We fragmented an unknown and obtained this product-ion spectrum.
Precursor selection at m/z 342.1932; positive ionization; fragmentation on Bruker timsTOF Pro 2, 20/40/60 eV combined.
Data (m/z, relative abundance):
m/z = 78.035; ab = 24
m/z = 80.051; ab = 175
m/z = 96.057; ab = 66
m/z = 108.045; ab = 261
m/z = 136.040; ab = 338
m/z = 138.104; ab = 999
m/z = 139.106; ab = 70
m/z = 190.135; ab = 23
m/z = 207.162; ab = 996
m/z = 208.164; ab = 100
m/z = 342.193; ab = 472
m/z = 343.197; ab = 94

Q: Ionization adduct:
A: [M+H]+
Q: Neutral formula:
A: C18H23N5O2
Q: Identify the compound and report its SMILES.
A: O=C(Cn1ccccc1=O)N1CCCC1c1nnc2n1CCCCC2
